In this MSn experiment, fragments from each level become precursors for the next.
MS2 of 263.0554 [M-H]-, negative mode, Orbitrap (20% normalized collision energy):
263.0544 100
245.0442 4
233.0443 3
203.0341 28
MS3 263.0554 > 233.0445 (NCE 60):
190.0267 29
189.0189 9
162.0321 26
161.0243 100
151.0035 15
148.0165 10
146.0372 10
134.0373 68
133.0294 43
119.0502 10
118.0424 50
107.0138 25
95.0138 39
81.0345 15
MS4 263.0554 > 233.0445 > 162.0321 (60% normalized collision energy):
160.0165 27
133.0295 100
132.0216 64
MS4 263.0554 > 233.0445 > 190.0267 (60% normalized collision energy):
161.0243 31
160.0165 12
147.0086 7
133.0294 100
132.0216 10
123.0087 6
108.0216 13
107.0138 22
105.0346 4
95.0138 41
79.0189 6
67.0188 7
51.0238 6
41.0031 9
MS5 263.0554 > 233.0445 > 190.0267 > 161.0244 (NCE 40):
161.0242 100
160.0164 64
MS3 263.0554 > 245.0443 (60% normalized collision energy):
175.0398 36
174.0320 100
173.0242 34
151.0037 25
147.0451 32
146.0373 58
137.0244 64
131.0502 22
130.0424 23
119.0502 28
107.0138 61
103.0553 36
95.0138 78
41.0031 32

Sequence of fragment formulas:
C13H11O6- -(CH2O)-> C12H9O5- -(C3H3O2)-> C9H6O3-
C13H11O6- -(CH2O)-> C12H9O5- -(C2H3O)-> C10H6O4- -(CHO)-> C9H5O3-
C13H11O6- -(H2O)-> C13H9O5-
Composition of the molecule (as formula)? C13H12O6. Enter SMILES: CC1(O)Cc2oc3cc(O)c(O)cc3c(=O)c2CO1. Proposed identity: Penialidin F. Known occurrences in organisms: Penicillium simplicissimum, Penicillium janthinellum and others.
